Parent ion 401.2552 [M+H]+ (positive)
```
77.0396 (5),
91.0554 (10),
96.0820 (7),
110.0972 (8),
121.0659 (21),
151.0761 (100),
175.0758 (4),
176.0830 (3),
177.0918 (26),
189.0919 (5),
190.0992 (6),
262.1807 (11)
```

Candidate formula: C22H32N4O3
What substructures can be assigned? amide; methoxy; tertiary amine; benzene ring; piperidine; pyrazole
Report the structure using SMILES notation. COc1cc(CCC2CCN(CC(=O)Nc3cc(C)nn3C)CC2)cc(OC)c1
MS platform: Bruker timsTOF Pro 2
Energy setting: 60 eV
CCS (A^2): 212.8
